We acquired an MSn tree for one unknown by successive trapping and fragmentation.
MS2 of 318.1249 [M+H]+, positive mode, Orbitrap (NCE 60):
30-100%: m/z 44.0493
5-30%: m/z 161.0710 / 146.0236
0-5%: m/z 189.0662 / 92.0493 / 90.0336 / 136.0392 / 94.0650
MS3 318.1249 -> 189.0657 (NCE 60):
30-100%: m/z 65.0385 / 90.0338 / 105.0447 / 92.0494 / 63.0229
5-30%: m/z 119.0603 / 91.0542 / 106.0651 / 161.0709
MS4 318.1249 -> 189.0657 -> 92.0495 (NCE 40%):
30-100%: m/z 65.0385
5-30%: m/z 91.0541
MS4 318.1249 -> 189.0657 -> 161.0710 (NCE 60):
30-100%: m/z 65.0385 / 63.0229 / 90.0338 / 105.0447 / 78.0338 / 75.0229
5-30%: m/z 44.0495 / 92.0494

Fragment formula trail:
C16H17FN3O3+ -(C6H8FNO)-> C10H9N2O2+ -(C4H3NO2)-> C6H6N+
C16H17FN3O3+ -(C6H8FNO)-> C10H9N2O2+ -(CO)-> C9H9N2O+
1. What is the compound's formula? C16H16FN3O3
2. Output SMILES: NC(=O)c1cccc(NC(=O)NCCOc2ccc(F)cc2)c1
